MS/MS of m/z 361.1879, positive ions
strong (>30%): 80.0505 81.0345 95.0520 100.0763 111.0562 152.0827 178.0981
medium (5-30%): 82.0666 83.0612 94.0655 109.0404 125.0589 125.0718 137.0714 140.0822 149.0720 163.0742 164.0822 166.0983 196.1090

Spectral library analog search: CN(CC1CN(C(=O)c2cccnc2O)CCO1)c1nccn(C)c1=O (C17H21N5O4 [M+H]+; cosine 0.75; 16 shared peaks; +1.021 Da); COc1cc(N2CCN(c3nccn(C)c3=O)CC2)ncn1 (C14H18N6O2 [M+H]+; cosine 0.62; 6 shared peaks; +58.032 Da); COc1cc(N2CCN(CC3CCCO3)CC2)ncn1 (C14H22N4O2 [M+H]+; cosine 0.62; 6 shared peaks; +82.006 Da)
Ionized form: [M+H]+
Neutral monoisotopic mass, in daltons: 360.1798
Composition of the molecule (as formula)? C18H24N4O4
From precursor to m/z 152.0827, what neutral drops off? C11H15NO3
Proposed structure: CN(CC1CN(C(=O)CCc2ccoc2)CCO1)c1nccn(C)c1=O
MS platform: Bruker timsTOF Pro 2
Collision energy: 60 eV
Collision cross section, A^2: 178.2
